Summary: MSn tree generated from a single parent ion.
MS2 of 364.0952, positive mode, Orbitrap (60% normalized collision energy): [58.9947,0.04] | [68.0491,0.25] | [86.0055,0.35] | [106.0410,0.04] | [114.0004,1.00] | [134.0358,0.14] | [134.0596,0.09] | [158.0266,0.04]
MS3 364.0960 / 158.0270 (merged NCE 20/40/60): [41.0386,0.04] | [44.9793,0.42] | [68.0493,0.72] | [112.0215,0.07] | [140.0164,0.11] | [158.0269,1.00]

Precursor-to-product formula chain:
C16H18N3O5S+, minus C10H10N2O3 gives C6H8NO2S+
adduct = [M+H]+
formula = C16H17N3O5S
name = cefadroxil
smiles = CC1=C(C(=O)O)N2C(=O)C(NC(=O)C(N)c3ccc(O)cc3)C2SC1
